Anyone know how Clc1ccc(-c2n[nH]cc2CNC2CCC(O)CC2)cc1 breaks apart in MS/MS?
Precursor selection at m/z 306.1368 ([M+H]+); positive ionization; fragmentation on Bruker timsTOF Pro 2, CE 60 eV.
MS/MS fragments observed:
81.070	321 C6H9+
101.039	485
102.046	452
111.000	531 C6H4Cl+
128.051	929 C9H6N+
129.058	997
137.016	413
155.061	1000 C10H7N2+
156.068	530 C10H8N2+
164.027	896
174.011	859 C10H5ClN+
